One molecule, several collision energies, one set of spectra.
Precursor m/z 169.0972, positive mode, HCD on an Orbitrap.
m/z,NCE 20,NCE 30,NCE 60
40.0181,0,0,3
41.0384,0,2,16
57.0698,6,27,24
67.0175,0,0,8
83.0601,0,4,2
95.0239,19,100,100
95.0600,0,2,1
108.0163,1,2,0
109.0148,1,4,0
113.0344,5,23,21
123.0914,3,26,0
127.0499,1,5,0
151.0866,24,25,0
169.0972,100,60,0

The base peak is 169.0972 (C8H13N2O2+) when the collision energy is low and 95.0239 (C4H3N2O+) when it is high.
adduct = [M+H]+
fragments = 151.0866 C8H11N2O+, 123.0914 C7H11N2+, 113.0344 C4H5N2O2+, 95.0239 C4H3N2O+, 57.0698 C4H9+, 41.0384 C3H5+
formula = C8H12N2O2
name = 1-ISOBUTYL-1H-PYRAZOLE-3-CARBOXYLIC ACID
smiles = c1cn(CC(C)C)nc1C(=O)O
